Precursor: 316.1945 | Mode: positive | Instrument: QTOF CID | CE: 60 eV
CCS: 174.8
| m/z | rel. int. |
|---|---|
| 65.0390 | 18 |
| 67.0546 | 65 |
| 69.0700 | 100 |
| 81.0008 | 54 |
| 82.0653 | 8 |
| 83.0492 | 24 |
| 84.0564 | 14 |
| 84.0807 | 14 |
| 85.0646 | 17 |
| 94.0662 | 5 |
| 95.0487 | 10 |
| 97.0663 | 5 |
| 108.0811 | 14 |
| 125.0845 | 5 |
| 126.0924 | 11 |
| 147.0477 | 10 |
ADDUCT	[M+H]+
CANDIDATE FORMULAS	C16H29NO3S (+1.3 ppm), C9H26FN7O2S (+6.2 ppm), C16H26FNO4 (+8.4 ppm); 14 CHNOPSFCl formulas within 10 ppm
FORMULA	C16H29NO3S
SMILES	CN(C(=O)CC1(CS(C)(=O)=O)CC1)C1CCCCCCC1
